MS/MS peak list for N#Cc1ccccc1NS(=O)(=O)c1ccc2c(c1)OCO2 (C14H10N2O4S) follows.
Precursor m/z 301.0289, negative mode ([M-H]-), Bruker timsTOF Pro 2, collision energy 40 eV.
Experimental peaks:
92.0262 7
93.0337 17
108.0208 6
115.0298 4
116.0375 35
117.0452 100
120.0212 6
121.0291 7
141.0453 4
156.9963 3
179.0615 3
181.0535 7
207.0552 9
208.0643 24
271.0183 5
272.0269 2
273.0337 32
299.0117 2
301.0283 12
